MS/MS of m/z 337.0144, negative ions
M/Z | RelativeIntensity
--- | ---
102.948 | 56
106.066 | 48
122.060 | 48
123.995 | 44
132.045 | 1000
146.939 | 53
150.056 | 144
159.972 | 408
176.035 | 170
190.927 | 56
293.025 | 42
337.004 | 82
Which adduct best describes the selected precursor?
[M-H]-
Which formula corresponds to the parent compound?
C15H12Cl2N2O3
Annotation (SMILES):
O=C(O)Cc1ccc(NC(=O)Nc2ccc(Cl)cc2Cl)cc1
Instrument:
Orbitrap ID-X
CE:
stepped or merged NCE 15/20/60
